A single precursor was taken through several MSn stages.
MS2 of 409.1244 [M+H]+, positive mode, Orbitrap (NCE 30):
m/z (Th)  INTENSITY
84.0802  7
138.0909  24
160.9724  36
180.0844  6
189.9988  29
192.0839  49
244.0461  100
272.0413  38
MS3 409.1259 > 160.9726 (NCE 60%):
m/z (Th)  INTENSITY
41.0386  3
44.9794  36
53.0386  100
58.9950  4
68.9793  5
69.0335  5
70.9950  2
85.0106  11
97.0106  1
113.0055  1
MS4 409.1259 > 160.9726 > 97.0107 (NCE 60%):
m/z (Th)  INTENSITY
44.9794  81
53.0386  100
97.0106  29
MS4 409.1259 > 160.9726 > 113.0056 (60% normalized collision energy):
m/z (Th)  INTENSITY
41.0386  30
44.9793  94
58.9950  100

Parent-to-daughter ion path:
C19H25N2O4S2+ -(C14H20N2O2)-> C5H5O2S2+ -(O2S)-> C5H5S+
C19H25N2O4S2+ -(C14H20N2O2)-> C5H5O2S2+ -(OS)-> C5H5OS+
1. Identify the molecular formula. C19H24N2O4S2
2. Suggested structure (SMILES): c1cc(NC(=O)C2CCCN(S(=O)(=O)c3ccc(C)s3)C2)cc(C)c1OC
